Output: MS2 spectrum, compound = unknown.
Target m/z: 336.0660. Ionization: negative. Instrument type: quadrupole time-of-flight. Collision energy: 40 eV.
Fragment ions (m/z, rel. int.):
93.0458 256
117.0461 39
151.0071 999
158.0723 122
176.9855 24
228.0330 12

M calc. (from [M-H]-): 336.0660 + 1.0073 = 337.0733 Da
Mass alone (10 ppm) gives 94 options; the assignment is C17H12ClN5O, error +0.7 ppm, RDBE 14.
Fragments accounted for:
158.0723 C9H8N3-, loss of C8H3ClN2O
151.0071 C7H4ClN2-, loss of C10H7N3O
117.0461 C7H5N2-, loss of C10H6ClN3O
93.0458 C5H5N2-, loss of C12H6ClN3O
Fragment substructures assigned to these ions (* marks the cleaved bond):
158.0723 *c1cnn(-c2ccccn2)c1C
151.0071 *Nc1ccc(Cl)c(C#N)c1
117.0461 *Nc1ccc(*)c(C#N)c1
Final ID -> Cc1c(C(=O)Nc2ccc(Cl)c(C#N)c2)cnn1-c1ccccn1 | C17H12ClN5O
